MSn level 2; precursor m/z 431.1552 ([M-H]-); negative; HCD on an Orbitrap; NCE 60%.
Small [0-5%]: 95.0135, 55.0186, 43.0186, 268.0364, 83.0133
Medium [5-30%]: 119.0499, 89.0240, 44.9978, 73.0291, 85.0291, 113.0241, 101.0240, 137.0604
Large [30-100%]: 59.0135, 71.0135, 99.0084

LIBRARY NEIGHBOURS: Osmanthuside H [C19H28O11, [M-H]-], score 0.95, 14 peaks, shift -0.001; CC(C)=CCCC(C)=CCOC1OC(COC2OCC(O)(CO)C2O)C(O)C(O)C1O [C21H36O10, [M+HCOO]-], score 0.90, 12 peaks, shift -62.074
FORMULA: C19H28O11
DIAGNOSTIC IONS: 113.0241 = hexuronic-acid or hexose ring fragment; 59.0135 = acetate or sugar cross-ring ion
CLASS: Organic oxygen compounds > Organooxygen compounds > Carbohydrates and carbohydrate conjugates
NP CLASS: Shikimates and Phenylpropanoids > Phenylethanoids (C6-C2) > Phenylethanoids
SMILES: OCC1OC(OCCc2ccc(O)cc2)C(OC2OCC(O)(CO)C2O)C(O)C1O
NAME: Darendoside A
